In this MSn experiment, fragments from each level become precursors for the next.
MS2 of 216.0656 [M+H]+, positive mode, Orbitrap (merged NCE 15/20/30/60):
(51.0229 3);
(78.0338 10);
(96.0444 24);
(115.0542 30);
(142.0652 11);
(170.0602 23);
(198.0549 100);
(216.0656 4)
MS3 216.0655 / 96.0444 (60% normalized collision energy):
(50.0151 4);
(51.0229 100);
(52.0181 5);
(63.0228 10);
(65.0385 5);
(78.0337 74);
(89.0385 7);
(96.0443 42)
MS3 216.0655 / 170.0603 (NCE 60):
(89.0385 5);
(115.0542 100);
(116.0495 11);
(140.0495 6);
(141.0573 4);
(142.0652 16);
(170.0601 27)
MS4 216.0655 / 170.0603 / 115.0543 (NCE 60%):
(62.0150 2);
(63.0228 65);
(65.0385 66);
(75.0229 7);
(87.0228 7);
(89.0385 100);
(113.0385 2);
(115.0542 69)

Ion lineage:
C12H10NO3+, minus C7H4O2 gives C5H6NO+
C12H10NO3+, minus CH2O2 gives C11H8NO+, minus C2HNO gives C9H7+
Formula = C12H9NO3
Smiles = O=C(O)c1ccccc1Oc1ccccn1
Name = 2-(pyridin-2-yloxy)benzoic acid
